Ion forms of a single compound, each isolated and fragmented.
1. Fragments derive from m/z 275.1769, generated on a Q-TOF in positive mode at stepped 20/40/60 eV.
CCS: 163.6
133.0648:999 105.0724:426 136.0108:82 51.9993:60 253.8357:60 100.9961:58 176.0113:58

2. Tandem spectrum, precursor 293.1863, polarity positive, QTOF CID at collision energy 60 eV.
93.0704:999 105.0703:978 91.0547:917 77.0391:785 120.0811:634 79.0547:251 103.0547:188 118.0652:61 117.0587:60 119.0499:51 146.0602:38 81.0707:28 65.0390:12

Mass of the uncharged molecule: 292.1802 from 275.1769 as [M+H-H2O]+, 292.1790 from 293.1863 as [M+H]+.
Provide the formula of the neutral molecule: C16H24N2O3. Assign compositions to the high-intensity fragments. from the [M+H-H2O]+ precursor, 133.0648 C9H9O+. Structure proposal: COCc1ccccc1CNC(=O)NC1CCOC(C)C1.
